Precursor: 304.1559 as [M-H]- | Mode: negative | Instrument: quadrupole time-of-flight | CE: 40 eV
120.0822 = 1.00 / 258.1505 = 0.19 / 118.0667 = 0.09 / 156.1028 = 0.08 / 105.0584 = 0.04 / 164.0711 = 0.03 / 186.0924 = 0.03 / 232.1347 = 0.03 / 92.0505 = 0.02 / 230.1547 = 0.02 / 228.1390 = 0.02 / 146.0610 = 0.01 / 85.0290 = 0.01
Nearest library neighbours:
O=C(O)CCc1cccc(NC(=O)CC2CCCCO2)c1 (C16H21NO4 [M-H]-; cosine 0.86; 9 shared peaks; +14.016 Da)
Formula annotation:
C17H23NO4
Looking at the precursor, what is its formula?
C17H22NO4-
List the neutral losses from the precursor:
CH2O2 (formic acid (or H2O + CO)) to 258.1505
What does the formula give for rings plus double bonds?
7
Proposed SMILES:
CC(C)C1OCCC1C(=O)Nc1cccc(CCC(=O)O)c1
Title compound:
3-{3-[2-(propan-2-yl)oxolane-3-amido]phenyl}propanoic acid
